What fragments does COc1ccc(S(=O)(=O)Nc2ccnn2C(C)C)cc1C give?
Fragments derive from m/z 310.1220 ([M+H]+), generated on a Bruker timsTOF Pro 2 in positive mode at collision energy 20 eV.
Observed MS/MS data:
185.0272: 12
202.0980: 23
250.0650: 3
268.0758: 100
310.1228: 11
Collision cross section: 174.5
